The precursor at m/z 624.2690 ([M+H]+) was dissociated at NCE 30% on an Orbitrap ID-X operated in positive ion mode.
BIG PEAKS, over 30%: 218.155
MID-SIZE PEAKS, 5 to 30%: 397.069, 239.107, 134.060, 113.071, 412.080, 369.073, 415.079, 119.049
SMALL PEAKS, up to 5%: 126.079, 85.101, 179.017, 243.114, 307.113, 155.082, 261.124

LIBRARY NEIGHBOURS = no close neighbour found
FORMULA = C32H41N5O4S2
PRECURSOR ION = C32H42N5O4S2+
SMILES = COc1cc(C)c(Sc2cnc(NC(=O)c3ccc(CNC(C)C(C)(C)C)cc3)s2)cc1C(=O)N1CCN(C(C)=O)CC1
